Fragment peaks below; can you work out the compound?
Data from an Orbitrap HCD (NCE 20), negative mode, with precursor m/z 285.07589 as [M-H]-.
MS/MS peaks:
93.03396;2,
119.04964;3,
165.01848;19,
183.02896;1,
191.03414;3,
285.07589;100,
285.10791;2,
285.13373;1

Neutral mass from [M-H]-: 285.07589 + 1.0073 = 286.0832 Da.
Accurate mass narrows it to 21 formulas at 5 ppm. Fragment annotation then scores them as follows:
C10H15N4O4P +0.3 ppm, 96%
C14H16F2O2S -2.6 ppm, 100%
C16H14O5 -3.3 ppm, 100%
C7H16FN4O5P -3.7 ppm, 100%
Coverage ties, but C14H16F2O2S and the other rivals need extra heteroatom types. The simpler C16H14O5 is right (-3.3 ppm; RDBE 10).
Proposed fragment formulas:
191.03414 C10H7O4-, loss of C6H6O
165.01848 C8H5O4-, loss of C8H8O
119.04964 C8H7O-, loss of C8H6O4
What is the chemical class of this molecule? Phenylpropanoids and polyketides / Flavonoids
Known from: Pinus morrisonicola
These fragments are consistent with Poriol, C16H14O5 (Cc1c(O)cc2c(c1O)C(=O)CC(c1ccc(O)cc1)O2).
